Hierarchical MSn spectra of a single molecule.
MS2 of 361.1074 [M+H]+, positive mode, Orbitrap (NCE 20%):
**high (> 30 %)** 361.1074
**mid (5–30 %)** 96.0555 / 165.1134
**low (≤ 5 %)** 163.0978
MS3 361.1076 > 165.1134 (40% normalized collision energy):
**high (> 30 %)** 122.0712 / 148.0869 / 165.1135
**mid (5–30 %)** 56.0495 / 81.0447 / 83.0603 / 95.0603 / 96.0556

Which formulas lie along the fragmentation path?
C15H17N6O3S+ -(C7H4N2O3S)-> C8H13N4+
{"formula": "C15H16N6O3S", "smiles": "O=c1[nH]c2ccc(S(=O)(=O)N3CCN(c4cccnn4)CC3)cc2[nH]1"}
